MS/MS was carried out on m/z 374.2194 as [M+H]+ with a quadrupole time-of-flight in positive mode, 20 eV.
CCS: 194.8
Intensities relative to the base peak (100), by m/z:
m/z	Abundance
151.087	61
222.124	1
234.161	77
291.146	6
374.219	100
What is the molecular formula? C19H27N5O3. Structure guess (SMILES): CC(C)c1cc(C(=O)N2CCCCC2c2nnc(C3CCCO3)o2)n(C)n1.
